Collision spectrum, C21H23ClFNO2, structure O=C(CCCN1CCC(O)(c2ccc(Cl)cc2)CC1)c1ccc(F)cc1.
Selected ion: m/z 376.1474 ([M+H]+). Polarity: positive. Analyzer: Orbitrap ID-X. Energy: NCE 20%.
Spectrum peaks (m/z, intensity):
165.0710 <100.0> C10H10FO+, 194.0731 <2.1> C11H13ClN+, 358.1366 <11.9> C21H22ClFNO+, 376.1472 <77.4> C21H24ClFNO2+
